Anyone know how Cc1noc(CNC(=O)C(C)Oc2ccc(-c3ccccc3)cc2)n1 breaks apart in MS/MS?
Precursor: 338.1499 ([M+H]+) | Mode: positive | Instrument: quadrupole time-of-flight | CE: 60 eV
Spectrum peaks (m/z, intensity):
big peaks (>30%):
152.062
mid-size peaks (5-30%):
127.055,141.070,151.055,154.077,170.073,178.078,179.085
small peaks (<5%):
91.055,115.055,169.065,181.066,182.072
